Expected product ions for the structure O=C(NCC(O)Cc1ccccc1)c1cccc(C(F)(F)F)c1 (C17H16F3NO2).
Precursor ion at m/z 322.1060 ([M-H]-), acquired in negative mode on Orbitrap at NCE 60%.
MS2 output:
41.998 17 CNO-
84.009 68 C3H2NO2-
91.055 12 C7H7-
145.027 100 C7H4F3-
162.036 9 C9H5FNO-
230.044 11 C10H7F3NO2-
